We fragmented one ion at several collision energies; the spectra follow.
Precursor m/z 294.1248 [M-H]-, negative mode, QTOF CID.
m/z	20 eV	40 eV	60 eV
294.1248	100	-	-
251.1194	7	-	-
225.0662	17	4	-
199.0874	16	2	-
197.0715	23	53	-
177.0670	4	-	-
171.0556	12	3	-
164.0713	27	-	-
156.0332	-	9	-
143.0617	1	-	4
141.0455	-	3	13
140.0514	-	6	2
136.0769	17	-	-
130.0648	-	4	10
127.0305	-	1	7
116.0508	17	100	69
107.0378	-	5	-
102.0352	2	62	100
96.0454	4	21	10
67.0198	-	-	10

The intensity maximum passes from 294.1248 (C17H16N3O2-) at low energy to 102.0352 (C7H4N-) at high energy.
fragments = 225.0662 C13H9N2O2-, 199.0874 C12H11N2O-, 197.0715 C12H9N2O-, 171.0556 C10H7N2O-, 164.0713 C9H10NO2-, 141.0455 C9H5N2-, 136.0769 C8H10NO-, 116.0508 C8H6N-
formula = C17H17N3O2
smiles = CC#CCNC(=O)C1CCC(=O)N1Cc1cccc(C#N)c1
